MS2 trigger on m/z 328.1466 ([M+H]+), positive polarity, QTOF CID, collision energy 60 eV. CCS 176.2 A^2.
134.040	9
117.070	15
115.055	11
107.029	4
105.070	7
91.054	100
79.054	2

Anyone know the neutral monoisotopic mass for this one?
327.1383
Formula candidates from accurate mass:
C18H18FN3O2 (+3.1 ppm), C15H22ClF4N (+5.0 ppm), C10H22FN5O4S (+5.1 ppm), C14H27Cl2NO3 (+7.7 ppm); 42 CHNOPSFCl formulas within 10 ppm
Which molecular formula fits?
C18H18FN3O2
Annotate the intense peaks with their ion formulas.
134.040 C8H5FN+, 117.070 C9H9+, 115.055 C9H7+, 105.070 C8H9+, 91.054 C7H7+
Candidate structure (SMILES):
N#Cc1ccc(F)c(CNC(=O)NC(CO)Cc2ccccc2)c1
